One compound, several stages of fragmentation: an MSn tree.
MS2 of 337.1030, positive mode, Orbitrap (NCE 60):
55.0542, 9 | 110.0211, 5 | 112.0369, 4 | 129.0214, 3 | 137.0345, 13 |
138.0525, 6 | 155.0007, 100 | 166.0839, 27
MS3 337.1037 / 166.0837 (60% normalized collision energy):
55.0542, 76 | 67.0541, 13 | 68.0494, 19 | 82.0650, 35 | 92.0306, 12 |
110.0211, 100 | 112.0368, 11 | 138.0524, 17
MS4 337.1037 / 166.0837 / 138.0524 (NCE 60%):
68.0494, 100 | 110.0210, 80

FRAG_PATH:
C13H17ClF3N4O+, minus C6H6ClN3O gives C7H11F3N+, minus C2H4 gives C5H7F3N+
ADDUCT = [M+H]+
FORMULA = C13H16ClF3N4O
SMILES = c1ncc(Cl)cc1NC(=O)NCC1CCN(CC(F)(F)F)C1
